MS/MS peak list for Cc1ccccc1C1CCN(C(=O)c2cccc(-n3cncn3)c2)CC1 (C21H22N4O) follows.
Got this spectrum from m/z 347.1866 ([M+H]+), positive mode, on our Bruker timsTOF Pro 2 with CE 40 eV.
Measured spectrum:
m/z: 90.034; Int: 3 [C6H4N+]
m/z: 105.070; Int: 3 [C8H9+]
m/z: 117.045; Int: 5
m/z: 144.056; Int: 15 [C8H6N3+]
m/z: 145.040; Int: 20
m/z: 172.051; Int: 100 [C9H6N3O+]
m/z: 320.176; Int: 6
m/z: 347.186; Int: 18 [C21H23N4O+]
